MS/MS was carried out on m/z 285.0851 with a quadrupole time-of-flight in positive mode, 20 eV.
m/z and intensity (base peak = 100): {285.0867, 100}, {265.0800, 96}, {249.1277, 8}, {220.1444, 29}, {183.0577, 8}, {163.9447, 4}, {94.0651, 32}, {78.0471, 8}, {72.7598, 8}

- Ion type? [M+H]+
- Candidate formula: C13H11F3N2O2
- rdbe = 8
- Functional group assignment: pyridine; trifluoromethyl
- Annotated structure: C(F)(F)(F)c1ccc(=O)n(Cc2ccn(C)c(=O)c2)c1
